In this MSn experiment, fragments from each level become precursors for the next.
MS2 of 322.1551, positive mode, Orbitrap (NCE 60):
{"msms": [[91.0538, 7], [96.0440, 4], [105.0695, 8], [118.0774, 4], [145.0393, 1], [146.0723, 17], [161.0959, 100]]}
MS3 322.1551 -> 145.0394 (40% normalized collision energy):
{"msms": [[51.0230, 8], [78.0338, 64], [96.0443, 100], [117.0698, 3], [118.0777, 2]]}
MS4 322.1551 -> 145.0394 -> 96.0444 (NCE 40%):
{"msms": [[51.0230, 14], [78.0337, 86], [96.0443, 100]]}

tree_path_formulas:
C19H20N3O2+ -(C11H15NO)-> C8H5N2O+
Precursor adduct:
[M+H]+
Which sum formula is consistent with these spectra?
C19H19N3O2
Structure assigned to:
4-TERT-BUTYL-N-[3-(PYRIDIN-2-YL)-1,2-OXAZOL-5-YL]BENZAMIDE
Translate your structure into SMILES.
c1(-c2ccccn2)cc(NC(=O)c2ccc(C(C)(C)C)cc2)on1
